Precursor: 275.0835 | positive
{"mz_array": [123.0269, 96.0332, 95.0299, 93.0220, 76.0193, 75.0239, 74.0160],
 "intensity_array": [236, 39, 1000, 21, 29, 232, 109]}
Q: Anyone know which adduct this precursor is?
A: [M+H]+
Q: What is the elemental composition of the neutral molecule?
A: C14H11FN2O3
Q: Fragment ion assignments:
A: 95.0299 C6H4F+
Q: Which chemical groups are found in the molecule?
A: ester, amide, methoxy, benzene ring, pyridine, aryl fluoride
Q: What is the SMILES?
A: N(C(=O)c1ccc(F)cc1)c1cc(C(=O)OC)ccn1
Q: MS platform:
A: Bruker timsTOF Pro 2
Q: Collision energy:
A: 60 eV
Q: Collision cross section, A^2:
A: 161.5
